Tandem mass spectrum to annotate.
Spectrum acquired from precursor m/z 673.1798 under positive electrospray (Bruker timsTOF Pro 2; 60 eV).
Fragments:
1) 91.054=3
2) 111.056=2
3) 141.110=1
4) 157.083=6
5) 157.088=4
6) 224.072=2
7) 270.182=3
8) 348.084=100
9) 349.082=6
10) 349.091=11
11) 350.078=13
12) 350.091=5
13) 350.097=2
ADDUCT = [2M+Na]+
FORMULA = C16H17F2NO2S
GROUPS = sulfonamide, benzene ring, aryl fluoride
SMILES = Cc1ccccc1CN(C)S(=O)(=O)Cc1c(F)cccc1F
